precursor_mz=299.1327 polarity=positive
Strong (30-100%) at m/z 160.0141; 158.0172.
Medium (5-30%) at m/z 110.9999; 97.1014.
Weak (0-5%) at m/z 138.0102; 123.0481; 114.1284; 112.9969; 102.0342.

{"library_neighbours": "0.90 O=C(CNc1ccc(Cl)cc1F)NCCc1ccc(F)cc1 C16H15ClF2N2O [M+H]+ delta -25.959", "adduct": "[M+H]+", "formula": "C15H20ClFN2O", "smiles": "CC1CCCCC1NC(=O)CNc1ccc(Cl)cc1F", "instrument": "Bruker timsTOF Pro 2", "collision_energy": "40 eV", "ccs": "173.5"}
